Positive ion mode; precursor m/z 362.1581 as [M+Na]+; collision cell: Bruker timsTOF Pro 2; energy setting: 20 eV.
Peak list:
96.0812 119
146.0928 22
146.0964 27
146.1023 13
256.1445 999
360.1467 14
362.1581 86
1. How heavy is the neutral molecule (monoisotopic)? 339.1695
2. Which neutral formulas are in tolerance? C18H21N5O2 (-1.9 ppm), C15H30FNO2S2 (-3.9 ppm), C16H26N3O3P (-6.8 ppm), C12H23F2N5O4 (-8.6 ppm); 31 CHNOPSFCl formulas within 10 ppm
3. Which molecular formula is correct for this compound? C18H21N5O2
4. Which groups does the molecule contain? amide, tertiary amine, nitrile, benzene ring, piperidine
5. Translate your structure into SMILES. Cc1nc(CN2CCCC(N(C)C(=O)c3ccc(C#N)cc3)C2)no1
